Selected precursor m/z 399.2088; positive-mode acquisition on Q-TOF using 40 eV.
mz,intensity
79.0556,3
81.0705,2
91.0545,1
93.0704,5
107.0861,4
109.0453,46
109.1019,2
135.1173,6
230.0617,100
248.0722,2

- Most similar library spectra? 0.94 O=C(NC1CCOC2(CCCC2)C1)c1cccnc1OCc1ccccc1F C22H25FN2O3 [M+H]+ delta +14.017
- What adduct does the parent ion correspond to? [M+H]+
- Formula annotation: C23H27FN2O3
- What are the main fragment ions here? 230.0617 C13H9FNO2+; 135.1173 C10H15+; 109.0453 C7H6F+; 107.0861 C8H11+; 93.0704 C7H9+
- What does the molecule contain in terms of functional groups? amide, benzene ring, pyridine, aryl fluoride
- Can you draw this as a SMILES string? C1CC(NC(=O)c2cccnc2OCc2ccccc2F)CC2(CCCCC2)O1
